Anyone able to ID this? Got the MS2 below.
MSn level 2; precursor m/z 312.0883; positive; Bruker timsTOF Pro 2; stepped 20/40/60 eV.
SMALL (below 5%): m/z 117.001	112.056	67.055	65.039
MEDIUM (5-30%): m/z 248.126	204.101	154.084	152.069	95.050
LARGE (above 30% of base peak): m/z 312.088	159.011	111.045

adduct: [M+H]+
neutral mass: 311.0803
precursor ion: C12H17F3NO3S+
fragments: 159.011 C6H7O3S+; 154.084 C6H11F3N+; 152.069 C6H9F3N+
formula: C12H16F3NO3S
rdbe: 4
groups: sulfonamide; furan; trifluoromethyl
smiles: Cc1cc(S(=O)(=O)N2CC(C)(CC(F)(F)F)C2)c(C)o1
